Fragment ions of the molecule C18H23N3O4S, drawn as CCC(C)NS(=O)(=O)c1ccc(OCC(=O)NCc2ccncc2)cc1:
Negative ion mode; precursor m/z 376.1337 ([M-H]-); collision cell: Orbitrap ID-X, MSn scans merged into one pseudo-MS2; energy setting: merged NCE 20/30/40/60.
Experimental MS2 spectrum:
Strong [above 30% of base peak]: 92.027 [C6H4O-], 93.035 [C6H5O-], 108.022, 228.070 [C10H14NO3S-]. Medium [5-30%]: 102.035 [C7H4N-], 120.045 [C7H6NO-], 148.040 [C8H6NO2-], 155.989 [C6H4O3S-], 197.072, 198.080, 227.086 [C10H15N2O2S-], 318.128 [C16H20N3O2S-].
